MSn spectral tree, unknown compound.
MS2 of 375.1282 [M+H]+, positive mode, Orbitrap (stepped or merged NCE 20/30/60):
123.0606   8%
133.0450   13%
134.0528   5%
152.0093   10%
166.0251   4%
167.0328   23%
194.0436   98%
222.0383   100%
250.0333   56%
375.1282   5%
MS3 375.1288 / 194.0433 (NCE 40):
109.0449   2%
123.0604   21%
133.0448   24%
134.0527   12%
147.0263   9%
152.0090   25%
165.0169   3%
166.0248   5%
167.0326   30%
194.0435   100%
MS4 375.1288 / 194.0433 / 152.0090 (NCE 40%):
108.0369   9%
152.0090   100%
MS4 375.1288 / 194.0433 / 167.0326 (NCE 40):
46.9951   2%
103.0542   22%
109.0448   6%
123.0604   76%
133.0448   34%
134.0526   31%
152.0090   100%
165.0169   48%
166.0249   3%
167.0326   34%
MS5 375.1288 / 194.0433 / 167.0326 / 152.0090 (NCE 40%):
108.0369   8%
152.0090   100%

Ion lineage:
C18H20FN4O2S+, minus C8H11N3O2 gives C10H9FNS+, minus C2H4N gives C8H5FS+
C18H20FN4O2S+, minus C8H11N3O2 gives C10H9FNS+, minus CHN gives C9H8FS+, minus CH3 gives C8H5FS+
formula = C18H19FN4O2S
smiles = CCc1nn(C)cc1NC(=O)Cn1c(-c2ccc(F)cc2)c(C)sc1=O
